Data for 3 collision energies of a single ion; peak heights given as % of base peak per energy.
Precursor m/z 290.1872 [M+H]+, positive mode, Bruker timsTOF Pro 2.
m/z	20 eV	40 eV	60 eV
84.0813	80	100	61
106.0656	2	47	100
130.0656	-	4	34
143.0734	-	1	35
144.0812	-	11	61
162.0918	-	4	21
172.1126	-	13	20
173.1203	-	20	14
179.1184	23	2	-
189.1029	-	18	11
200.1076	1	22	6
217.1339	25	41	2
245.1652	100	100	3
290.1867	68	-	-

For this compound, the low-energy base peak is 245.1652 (C15H21N2O+) and the high-energy base peak is 106.0656 (C7H8N+).
FRAGMENTS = 245.1652 C15H21N2O+; 217.1339 C13H17N2O+; 200.1076 C13H14NO+; 189.1029 C11H13N2O+; 179.1184 C10H15N2O+; 173.1203 C12H15N+; 172.1126 C12H14N+; 162.0918 C10H12NO+
FORMULA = C16H23N3O2
SMILES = CCNC(=O)Cc1ccc(NC2CCCCNC2=O)cc1
